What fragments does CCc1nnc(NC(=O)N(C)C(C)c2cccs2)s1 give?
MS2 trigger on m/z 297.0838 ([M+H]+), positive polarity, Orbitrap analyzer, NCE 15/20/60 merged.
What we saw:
>30% | 111.0261 [C6H7S+],130.0433 [C4H8N3S+],187.0648 [C6H11N4OS+]
5-30% | 67.0540,75.0009,95.0489,156.0225 [C5H6N3OS+],297.0840 [C12H17N4OS2+]
